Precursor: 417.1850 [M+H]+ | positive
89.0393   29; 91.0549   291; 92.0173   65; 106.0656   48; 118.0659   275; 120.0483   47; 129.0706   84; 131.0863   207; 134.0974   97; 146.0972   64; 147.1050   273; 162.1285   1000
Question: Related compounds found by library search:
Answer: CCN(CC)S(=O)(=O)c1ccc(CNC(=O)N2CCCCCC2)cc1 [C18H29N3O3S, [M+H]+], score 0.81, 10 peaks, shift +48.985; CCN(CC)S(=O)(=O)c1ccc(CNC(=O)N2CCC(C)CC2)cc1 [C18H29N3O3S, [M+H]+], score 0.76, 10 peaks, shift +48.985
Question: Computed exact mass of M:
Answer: 416.1770
Question: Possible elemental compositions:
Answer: C16H27F3N2O7 (+1.7 ppm), C22H28N2O4S (+1.8 ppm), C9H25ClF4N10O2 (-2.3 ppm), C21H30ClFO5 (+2.7 ppm), C18H32Cl2F2N2O2 (-7.6 ppm); 136 CHNOPSFCl formulas within 10 ppm
Question: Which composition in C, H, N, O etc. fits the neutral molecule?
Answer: C22H28N2O4S
Question: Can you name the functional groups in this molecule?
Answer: amide; alcohol; sulfonamide; benzene ring
Question: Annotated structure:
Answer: CCN(CC)S(=O)(=O)c1ccc(CNC(=O)C2(O)CCc3ccccc3C2)cc1
Question: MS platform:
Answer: Bruker timsTOF Pro 2
Question: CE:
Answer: 60 eV
Question: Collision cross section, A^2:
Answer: 199.0
